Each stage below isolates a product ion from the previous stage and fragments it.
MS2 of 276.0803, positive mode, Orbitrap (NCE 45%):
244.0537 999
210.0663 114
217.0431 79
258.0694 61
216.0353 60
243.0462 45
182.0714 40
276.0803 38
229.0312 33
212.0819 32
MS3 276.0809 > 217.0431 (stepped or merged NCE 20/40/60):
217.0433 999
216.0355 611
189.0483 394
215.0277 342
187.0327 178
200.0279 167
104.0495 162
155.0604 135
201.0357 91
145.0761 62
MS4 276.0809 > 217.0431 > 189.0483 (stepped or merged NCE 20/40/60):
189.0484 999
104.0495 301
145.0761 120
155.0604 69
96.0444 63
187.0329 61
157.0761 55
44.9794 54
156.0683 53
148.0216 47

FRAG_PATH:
C13H14N3O2S+ -(C2H5NO)-> C11H9N2OS+ -(CO)-> C10H9N2S+
1. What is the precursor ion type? [M+H]+
2. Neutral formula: C13H13N3O2S
3. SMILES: COc1cc(-c2ccccn2)nc(C=NO)c1SC
4. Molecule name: Collismycin A
